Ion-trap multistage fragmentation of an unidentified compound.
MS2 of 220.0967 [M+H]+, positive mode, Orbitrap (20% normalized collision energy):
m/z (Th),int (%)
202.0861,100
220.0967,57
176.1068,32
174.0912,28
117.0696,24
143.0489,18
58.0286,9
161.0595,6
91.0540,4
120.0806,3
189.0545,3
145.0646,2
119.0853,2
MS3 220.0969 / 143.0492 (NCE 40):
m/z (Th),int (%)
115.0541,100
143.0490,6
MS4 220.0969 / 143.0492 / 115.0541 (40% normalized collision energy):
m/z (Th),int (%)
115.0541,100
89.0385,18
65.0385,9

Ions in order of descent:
C12H14NO3+, minus C2H7NO2 gives C10H7O+, minus CO gives C9H7+
Question: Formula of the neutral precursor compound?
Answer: C12H13NO3
Question: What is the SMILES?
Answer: CN1C(=O)CC(C(=O)O)C1c1ccccc1
